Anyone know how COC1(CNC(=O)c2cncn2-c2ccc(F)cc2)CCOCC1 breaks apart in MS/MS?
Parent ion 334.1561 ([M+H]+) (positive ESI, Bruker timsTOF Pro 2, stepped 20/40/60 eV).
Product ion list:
334.1583=100; 189.0473=41; 302.1308=29; 163.0678=28; 272.1204=16; 134.0410=13; 109.0459=8; 136.0570=7
Ion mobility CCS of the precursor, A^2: 180.6
